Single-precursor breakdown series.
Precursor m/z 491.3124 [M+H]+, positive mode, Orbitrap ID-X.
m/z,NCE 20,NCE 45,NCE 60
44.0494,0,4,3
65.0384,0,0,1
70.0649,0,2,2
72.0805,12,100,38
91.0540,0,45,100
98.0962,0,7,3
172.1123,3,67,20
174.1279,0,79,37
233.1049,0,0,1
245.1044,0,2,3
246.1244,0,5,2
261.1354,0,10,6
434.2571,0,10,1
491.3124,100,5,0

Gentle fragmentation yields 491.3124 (C28H39N6O2+) as the main ion, while stronger fragmentation makes 91.0540 (C7H7+) the main ion.
{"formula": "C28H38N6O2", "smiles": "COc1cc2nc(N3CCCN(C)CC3)nc(NC3CCN(Cc4ccccc4)CC3)c2cc1OC"}
